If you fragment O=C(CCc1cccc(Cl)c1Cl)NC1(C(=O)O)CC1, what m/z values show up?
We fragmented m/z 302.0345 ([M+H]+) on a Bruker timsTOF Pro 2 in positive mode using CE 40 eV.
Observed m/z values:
tall, > 30 %: 137.0159 / 172.9925. medium, 5–30 %: 101.0390 / 102.0466 / 158.9772. short, ≤ 5 %: 102.0559 / 129.0452.
